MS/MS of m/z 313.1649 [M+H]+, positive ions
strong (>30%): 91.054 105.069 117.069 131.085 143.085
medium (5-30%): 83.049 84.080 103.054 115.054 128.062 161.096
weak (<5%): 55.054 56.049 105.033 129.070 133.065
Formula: C17H20N4O2
Precursor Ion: C17H21N4O2+
Fragments: 131.085 C10H11+, 105.069 C8H9+, 91.054 C7H7+
Smiles: c1ccccc1C1(C(=O)N2CC(n3nccn3)C2)CCOCC1
Instrument: Orbitrap ID-X
Collision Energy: 60% (normalized)
